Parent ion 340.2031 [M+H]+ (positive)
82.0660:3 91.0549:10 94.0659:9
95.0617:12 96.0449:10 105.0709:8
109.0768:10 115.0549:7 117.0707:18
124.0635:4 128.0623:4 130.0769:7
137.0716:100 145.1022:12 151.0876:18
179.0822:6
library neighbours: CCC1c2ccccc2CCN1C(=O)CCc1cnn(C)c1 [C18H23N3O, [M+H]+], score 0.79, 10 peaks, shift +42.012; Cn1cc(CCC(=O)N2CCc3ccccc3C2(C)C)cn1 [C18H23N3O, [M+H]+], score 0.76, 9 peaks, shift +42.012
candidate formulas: C20H25N3O2 (+3.4 ppm), C15H23F2N7 (-7.3 ppm), C25H25N (-8.5 ppm), C14H30FN3O3S (-9.9 ppm); 28 CHNOPSFCl formulas within 10 ppm
formula: C20H25N3O2
diagnostic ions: 91.0549 = benzyl/tropylium
rdbe: 10
smiles: CCC1c2ccccc2CCN1C(=O)CCc1c(C)nc(=O)[nH]c1C
instrument: Bruker timsTOF Pro 2
collision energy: 60 eV
ccs: 178.6
